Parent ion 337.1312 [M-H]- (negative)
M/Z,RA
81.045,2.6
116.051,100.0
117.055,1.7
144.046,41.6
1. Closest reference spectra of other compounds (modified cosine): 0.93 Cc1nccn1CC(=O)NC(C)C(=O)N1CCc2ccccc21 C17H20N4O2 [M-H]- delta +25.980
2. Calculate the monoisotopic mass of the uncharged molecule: 338.1379
3. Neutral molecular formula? C18H18N4O3
4. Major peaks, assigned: 144.046 C9H6NO-; 116.051 C8H6N-
5. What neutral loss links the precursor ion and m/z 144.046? C9H11N3O2
6. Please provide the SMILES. Cn1nccc1C1OCCC1NC(=O)c1cc(O)nc2ccccc12
7. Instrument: Bruker timsTOF Pro 2
8. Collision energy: 60 eV
9. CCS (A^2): 181.2
